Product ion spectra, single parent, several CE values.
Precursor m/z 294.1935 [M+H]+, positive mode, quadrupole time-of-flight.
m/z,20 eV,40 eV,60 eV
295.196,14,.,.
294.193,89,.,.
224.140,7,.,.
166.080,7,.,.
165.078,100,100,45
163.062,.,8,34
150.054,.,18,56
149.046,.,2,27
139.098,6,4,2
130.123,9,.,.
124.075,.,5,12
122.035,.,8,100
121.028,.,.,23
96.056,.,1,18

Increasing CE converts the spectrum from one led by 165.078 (C7H9N4O+) to one led by 122.035 (C5H4N3O+).
Q: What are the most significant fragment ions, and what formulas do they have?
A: 165.078 C7H9N4O+, 163.062 C7H7N4O+, 149.046 C6H5N4O+, 124.075 C7H10NO+, 122.035 C5H4N3O+, 121.028 C7H5O2+, 96.056 C4H6N3+
Q: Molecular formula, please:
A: C14H23N5O2
Q: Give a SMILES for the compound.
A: COCC1(CNC(=O)Nc2cnc(N(C)C)nc2)CCC1
